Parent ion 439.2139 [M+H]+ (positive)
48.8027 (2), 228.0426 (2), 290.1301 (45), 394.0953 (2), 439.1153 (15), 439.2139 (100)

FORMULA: C24H27FN4O3
FRAGMENTS: 290.1301 C15H17FN3O2+
GROUPS: amide, imide, tertiary amine, urea, benzene ring, piperidine, aryl fluoride
SMILES: O=C(CN1CCC2(CC1)NC(=O)N(Cc1ccc(F)cc1)C2=O)NCCc1ccccc1
INSTRUMENT: Orbitrap ID-X
COLLISION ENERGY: NCE 20
